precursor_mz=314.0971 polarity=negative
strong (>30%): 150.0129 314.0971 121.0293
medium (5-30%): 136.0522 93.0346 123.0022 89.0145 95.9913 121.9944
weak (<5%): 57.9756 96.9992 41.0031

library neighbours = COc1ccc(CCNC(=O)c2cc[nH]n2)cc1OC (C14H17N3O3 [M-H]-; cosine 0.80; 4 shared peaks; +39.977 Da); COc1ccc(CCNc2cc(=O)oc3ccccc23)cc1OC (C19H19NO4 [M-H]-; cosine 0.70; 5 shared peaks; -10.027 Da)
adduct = [M-H]-
formula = C16H17N3O2S
fragments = 150.0129 C6H4N3S-, 121.0293 C7H5O2-, 93.0346 C6H5O-
rdbe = 10
smiles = COc1ccc(CCNc2ncnc3sccc23)cc1OC
instrument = Orbitrap ID-X, MSn scans merged into one pseudo-MS2
collision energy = NCE 20/40/45/60 merged
